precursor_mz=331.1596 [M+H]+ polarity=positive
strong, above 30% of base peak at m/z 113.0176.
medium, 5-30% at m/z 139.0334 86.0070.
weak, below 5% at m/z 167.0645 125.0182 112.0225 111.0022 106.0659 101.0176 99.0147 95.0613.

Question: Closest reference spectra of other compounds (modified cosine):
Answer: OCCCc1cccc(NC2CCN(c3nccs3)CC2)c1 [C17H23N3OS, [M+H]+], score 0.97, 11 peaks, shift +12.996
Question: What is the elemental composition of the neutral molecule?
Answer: C17H22N4OS
Question: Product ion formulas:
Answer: 139.0334 C6H7N2S+, 113.0176 C4H5N2S+, 112.0225 C5H6NS+, 111.0022 C4H3N2S+, 86.0070 C3H4NS+
Question: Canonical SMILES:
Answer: CNC(=O)Cc1ccc(NC2CCN(c3nccs3)CC2)cc1
Question: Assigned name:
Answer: N-methyl-2-(4-{[1-(1,3-thiazol-2-yl)piperidin-4-yl]amino}phenyl)acetamide
Question: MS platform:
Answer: Bruker timsTOF Pro 2
Question: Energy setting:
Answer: 60 eV
Question: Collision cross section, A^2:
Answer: 170.0
